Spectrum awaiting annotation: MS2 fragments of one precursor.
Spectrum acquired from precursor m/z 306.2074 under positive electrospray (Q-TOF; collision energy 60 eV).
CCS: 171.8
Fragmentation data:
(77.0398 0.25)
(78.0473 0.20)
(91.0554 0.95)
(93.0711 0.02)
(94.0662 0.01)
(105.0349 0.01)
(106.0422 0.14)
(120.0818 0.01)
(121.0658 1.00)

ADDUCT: [M+H]+
DIAGNOSTIC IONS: 91.0554 = benzyl/tropylium, 77.0398 = phenyl
FORMULA: C18H27NO3
SMILES: C1CN(Cc2cccc(OC)c2)CCC12C(O)CC2OCC
